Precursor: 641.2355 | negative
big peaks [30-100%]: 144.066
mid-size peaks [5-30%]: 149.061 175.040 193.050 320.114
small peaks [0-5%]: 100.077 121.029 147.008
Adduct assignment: [2M-H]-. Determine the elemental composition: C16H19NO6. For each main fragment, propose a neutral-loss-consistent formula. 193.050 C10H9O4-, 149.061 C9H9O2-, 144.066 C6H10NO3-. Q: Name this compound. 2-{4-[2-(2,3-dihydro-1,4-benzodioxin-6-yl)acetyl]morpholin-2-yl}acetic acid. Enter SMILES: C1C(CC(=O)O)OCCN1C(=O)Cc1ccc2c(c1)OCCO2. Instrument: Bruker timsTOF Pro 2. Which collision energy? 60 eV. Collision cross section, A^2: 236.8.
